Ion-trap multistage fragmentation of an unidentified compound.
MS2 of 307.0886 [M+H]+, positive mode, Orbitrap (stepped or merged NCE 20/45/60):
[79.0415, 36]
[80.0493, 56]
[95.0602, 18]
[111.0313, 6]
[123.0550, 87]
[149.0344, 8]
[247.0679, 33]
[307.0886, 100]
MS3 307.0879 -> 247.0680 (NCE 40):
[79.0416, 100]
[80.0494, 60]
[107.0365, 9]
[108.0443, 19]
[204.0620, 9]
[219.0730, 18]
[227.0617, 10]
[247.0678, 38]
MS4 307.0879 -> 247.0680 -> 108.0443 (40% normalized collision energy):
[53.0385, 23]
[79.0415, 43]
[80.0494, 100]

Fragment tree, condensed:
C15H13F2N2O3+ -(C2H4O2)-> C13H9F2N2O+ -(C7H3F2N)-> C6H6NO+
Top-ranked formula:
C15H12F2N2O3
Best-matching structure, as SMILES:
O=C(O)CC(NC(=O)c1ccncc1)c1ccc(F)cc1F
